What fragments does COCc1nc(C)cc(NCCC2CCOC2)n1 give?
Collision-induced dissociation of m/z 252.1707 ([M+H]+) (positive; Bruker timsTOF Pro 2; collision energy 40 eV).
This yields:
mass_to_charge: 107.0615; RelativeIntensity: 100; ion: C6H7N2+
mass_to_charge: 252.1718; RelativeIntensity: 95; ion: C13H22N3O2+
mass_to_charge: 93.0456; RelativeIntensity: 59; ion: C5H5N2+
mass_to_charge: 135.0798; RelativeIntensity: 59
mass_to_charge: 152.0830; RelativeIntensity: 59; ion: C7H10N3O+
mass_to_charge: 122.0721; RelativeIntensity: 47; ion: C6H8N3+
mass_to_charge: 136.0875; RelativeIntensity: 45; ion: C7H10N3+
mass_to_charge: 220.1455; RelativeIntensity: 40; ion: C12H18N3O+
mass_to_charge: 134.0723; RelativeIntensity: 35; ion: C7H8N3+
mass_to_charge: 190.1344; RelativeIntensity: 31; ion: C11H16N3+
mass_to_charge: 114.0924; RelativeIntensity: 30; ion: C6H12NO+
mass_to_charge: 166.0985; RelativeIntensity: 27; ion: C8H12N3O+
mass_to_charge: 149.0986; RelativeIntensity: 26
mass_to_charge: 175.1109; RelativeIntensity: 26
mass_to_charge: 81.0459; RelativeIntensity: 23
mass_to_charge: 174.1032; RelativeIntensity: 22; ion: C10H12N3+
CCS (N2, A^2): 162.0
